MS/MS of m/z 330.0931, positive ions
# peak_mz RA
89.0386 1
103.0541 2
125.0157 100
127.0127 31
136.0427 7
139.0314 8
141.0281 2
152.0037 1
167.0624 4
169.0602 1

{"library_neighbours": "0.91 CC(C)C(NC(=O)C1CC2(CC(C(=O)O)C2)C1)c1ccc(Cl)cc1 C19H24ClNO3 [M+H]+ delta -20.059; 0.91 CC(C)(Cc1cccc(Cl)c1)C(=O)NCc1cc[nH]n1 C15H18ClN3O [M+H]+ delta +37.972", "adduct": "[M+H]+", "formula": "C15H20ClNO3S", "precursor_ion": "C15H21ClNO3S+", "fragments": "167.0624 C10H12Cl+; 136.0427 C4H10NO2S+; 125.0157 C7H6Cl+", "diagnostic_ions": "125.0157 = chlorobenzyl", "smiles": "CC(C)C(C(=O)N1CC(S(C)(=O)=O)C1)c1cccc(Cl)c1", "name": "2-(3-chlorophenyl)-1-(3-methanesulfonylazetidin-1-yl)-3-methylbutan-1-one", "instrument": "Bruker timsTOF Pro 2", "collision_energy": "40 eV", "ccs": "175.7"}
